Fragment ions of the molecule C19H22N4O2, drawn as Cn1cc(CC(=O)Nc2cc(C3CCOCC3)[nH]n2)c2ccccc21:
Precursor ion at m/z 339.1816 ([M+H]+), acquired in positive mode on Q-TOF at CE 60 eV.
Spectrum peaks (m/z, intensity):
big peaks (30-100%)	144.081 [C10H10N+]
mid-size peaks (5-30%)	103.055; 128.051 [C9H6N+]; 143.073 [C10H9N+]
small peaks (0-5%)	77.039 [C6H5+]; 115.055 [C9H7+]; 122.035 [C5H4N3O+]; 129.057 [C9H7N+]
CCS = 188.8
